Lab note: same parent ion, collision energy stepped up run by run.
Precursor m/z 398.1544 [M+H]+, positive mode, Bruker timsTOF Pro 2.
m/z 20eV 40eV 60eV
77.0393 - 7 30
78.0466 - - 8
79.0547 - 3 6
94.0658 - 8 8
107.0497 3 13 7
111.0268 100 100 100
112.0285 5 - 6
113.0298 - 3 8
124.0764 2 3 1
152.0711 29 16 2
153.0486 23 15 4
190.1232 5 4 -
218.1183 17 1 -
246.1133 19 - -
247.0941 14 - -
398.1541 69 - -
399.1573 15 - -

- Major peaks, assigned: 247.0941 C12H13N3O3+, 218.1183 C13H16NO2+, 153.0486 C7H9N2S+, 152.0711 C8H10NO2+, 111.0268 C6H7S+, 107.0497 C7H7O+, 77.0393 C6H5+
- Give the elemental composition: C21H23N3O3S
- Annotation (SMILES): Cc1ccc(Cc2noc(C3CCCN(C(=O)COc4ccccc4)C3)n2)s1
